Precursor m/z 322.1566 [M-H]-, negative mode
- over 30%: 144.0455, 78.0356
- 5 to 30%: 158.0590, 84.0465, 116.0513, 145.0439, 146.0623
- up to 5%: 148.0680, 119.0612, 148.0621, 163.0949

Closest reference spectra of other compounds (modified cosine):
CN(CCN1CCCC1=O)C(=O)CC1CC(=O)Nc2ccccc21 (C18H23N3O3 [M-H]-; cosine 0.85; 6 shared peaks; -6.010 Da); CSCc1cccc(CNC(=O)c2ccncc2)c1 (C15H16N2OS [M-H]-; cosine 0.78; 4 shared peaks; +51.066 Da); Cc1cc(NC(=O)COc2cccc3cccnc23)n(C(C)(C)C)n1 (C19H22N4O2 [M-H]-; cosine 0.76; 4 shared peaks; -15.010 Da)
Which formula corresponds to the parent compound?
C19H21N3O2
MS2 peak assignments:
144.0455 C9H6NO-; 84.0465 C4H6NO-; 78.0356 C5H4N-
The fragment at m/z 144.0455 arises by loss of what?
C10H14N2O
Candidate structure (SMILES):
CC(NC(=O)CCC1Cc2ccccc2NC1=O)c1ccncc1
Instrument:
Bruker timsTOF Pro 2
CE:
60 eV
CCS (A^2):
180.8
